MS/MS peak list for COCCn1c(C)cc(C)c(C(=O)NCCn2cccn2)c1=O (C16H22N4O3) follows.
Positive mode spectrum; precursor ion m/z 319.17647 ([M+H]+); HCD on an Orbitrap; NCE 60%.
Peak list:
150.05489 -> 100 (C8H8NO2+)
168.06558 -> 58
59.04905 -> 52 (C3H7O+)
175.08671 -> 45 (C10H11N2O+)
176.07068 -> 42 (C10H10NO2+)
208.09713 -> 29 (C11H14NO3+)
94.06499 -> 16 (C6H8N+)
